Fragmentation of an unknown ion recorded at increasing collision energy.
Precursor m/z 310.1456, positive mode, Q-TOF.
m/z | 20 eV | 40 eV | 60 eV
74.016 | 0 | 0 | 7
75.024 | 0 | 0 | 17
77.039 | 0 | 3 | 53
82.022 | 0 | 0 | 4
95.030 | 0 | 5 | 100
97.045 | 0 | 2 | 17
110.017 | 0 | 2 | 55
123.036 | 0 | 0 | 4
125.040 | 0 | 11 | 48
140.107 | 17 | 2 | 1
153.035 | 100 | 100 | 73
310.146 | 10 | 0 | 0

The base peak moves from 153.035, C8H6FO2+, at the lowest energy to 95.030, C6H4F+, at the highest.
Adduct: [M+H]+
Formula: C16H20FNO4
Smiles: COc1ccc(C(=O)N2CCCCC2CCC(=O)O)cc1F
